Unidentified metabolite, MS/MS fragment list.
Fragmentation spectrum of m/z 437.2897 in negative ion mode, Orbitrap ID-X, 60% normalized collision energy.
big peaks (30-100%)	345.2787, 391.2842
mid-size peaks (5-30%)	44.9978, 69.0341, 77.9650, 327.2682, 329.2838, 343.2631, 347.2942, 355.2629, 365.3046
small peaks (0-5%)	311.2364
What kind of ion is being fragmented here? [M+HCOO]-
Looking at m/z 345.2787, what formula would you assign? C23H37O2-
What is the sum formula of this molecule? C24H40O4
Which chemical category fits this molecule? Steroids and steroid derivatives / Bile acids, alcohols and derivatives
Which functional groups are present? carboxylic acid; alcohol; steroid-type tetracycle
Structure, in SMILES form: C1CC2CC(O)CCC2(C)C2CC(O)C3(C)C(C(C)CCC(=O)O)CCC3C12
Record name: Deoxycholic acid
